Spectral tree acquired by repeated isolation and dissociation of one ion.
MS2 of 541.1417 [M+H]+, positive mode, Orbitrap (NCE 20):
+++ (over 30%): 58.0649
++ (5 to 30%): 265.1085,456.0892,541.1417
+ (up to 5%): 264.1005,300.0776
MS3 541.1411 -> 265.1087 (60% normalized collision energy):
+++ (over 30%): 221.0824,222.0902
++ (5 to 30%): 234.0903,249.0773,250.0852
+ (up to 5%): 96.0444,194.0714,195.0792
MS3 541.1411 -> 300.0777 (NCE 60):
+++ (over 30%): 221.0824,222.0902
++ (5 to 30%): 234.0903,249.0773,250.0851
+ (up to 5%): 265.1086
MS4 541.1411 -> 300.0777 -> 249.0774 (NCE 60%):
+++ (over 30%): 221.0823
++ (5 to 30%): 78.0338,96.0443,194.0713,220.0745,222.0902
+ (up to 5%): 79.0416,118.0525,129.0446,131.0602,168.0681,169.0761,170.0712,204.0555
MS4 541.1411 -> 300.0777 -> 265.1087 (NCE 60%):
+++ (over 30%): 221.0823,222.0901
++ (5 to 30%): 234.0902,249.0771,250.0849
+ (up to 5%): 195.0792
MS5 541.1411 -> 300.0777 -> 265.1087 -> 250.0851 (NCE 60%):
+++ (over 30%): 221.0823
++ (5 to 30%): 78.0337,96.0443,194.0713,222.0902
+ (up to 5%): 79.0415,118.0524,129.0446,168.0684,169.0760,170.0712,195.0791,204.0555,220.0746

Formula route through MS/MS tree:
C25H26ClN6O4S+ -(C10H13ClN2O3S)-> C15H13N4O+
1. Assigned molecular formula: C25H25ClN6O4S
2. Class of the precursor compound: Carboxylic acids and derivatives / Amino acids, peptides, and analogues
3. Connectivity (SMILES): COc1ccc(Cl)c(Nc2nc3ccccc3nc2NS(=O)(=O)c2cccc(NC(=O)C(C)(C)N)c2)c1
4. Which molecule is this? Pilaralisib
